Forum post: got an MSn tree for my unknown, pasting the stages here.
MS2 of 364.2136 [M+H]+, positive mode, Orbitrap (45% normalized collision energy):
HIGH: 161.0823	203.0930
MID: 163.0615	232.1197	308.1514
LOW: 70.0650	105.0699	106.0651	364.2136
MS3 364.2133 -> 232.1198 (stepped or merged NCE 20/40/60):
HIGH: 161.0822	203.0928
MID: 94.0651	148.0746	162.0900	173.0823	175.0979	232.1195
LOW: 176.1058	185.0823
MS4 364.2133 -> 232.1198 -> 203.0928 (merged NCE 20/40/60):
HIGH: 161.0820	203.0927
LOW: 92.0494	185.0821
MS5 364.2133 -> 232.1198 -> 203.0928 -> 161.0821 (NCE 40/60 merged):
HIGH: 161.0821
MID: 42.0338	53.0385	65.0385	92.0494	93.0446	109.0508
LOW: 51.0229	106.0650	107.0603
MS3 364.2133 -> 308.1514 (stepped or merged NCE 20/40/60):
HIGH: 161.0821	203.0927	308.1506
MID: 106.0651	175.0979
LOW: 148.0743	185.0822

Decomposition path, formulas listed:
C21H26N5O+ -(C10H12)-> C11H14N5O+ -(CH3N)-> C10H11N4O+ -(C2H2O)-> C8H9N4+
C21H26N5O+ -(C4H8)-> C17H18N5O+
1. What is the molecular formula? C21H25N5O
2. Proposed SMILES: CC1(C)CN(C(=O)CCc2c(C)nc3ncnn3c2C)C1c1ccccc1
